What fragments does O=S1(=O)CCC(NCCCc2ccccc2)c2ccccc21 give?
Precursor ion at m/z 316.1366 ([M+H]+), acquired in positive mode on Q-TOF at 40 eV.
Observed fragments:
91.055:100 <C7H7+>
115.055:22 <C9H7+>
116.062:75 <C9H8+>
117.070:48 <C9H9+>
134.019:17 <C8H6S+>
135.027:46 <C8H7S+>
136.113:11 <C9H14N+>
151.022:25 <C8H7OS+>
Ion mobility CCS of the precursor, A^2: 169.1
